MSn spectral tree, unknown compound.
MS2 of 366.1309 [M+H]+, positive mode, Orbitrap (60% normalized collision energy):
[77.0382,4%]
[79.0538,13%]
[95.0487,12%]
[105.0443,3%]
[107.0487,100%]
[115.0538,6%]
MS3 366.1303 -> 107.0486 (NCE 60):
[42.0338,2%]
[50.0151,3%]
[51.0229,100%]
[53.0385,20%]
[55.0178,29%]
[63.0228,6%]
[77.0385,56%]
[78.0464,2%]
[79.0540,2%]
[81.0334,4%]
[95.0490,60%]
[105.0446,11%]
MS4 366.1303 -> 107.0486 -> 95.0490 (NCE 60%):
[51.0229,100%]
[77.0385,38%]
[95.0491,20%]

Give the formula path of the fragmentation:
C19H19F3NO3+ -(C12H12F3NO2)-> C7H7O+ -(C)-> C6H7O+
1. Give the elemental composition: C19H18F3NO3
2. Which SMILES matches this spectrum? CN(Cc1cccc(O)c1)C(=O)C1CC1c1ccccc1OC(F)(F)F
